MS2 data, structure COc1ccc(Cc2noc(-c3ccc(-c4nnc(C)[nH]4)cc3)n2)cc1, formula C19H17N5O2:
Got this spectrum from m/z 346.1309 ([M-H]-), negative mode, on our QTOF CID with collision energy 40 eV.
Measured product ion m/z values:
m/z | norm. int. | Annotation
---: | ---: | ---:
170.036 | 100 | 
182.060 | 94 | 
156.033 | 55 | 
199.062 | 48 | 
157.064 | 28 | 
225.065 | 17 | 
197.059 | 16 | 
288.102 | 13 | 
128.038 | 8 | C8H4N2-
161.072 | 8 | C9H9N2O-
331.107 | 7 | C18H13N5O2-
346.130 | 7 | C19H16N5O2-
Collision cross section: 198.8
